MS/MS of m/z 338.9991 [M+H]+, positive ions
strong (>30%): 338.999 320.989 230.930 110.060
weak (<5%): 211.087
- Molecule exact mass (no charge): 337.9916
- Anyone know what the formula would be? C13H11IN2O
- What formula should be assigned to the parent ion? C13H12IN2O+
- Note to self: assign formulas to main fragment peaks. 320.989 C13H10IN2+; 230.930 C7H4IO+
- SMILES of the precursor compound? Cc1cccnc1NC(=O)c1ccccc1I
- Instrument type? Orbitrap ID-X
- Which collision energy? NCE 30%
